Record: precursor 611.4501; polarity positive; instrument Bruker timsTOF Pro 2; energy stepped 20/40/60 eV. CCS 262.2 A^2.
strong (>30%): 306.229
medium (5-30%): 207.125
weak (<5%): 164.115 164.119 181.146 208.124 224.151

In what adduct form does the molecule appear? [2M+H]+. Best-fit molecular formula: C16H27N5O. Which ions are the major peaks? 306.229 C16H28N5O+; 207.125 C10H15N4O+. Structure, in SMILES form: C1CCCCC1NC(=O)NC1CCc2nnc(C(C)C)n2C1.
